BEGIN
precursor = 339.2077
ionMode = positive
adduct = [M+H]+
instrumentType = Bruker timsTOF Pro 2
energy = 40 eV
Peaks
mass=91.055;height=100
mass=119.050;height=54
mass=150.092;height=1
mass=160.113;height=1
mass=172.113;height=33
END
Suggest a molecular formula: C21H26N2O2
Which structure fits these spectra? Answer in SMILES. Cc1ccccc1C(=O)N(C)CC1(O)CCN(Cc2ccccc2)C1
